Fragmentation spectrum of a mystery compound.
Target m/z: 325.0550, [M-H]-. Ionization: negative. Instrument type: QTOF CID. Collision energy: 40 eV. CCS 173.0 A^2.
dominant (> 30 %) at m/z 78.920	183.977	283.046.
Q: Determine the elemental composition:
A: C14H19BrN2O2
Q: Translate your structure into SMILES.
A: C(C)(C)C(NC(C)=O)C(=O)Nc1ccc(Br)c(C)c1
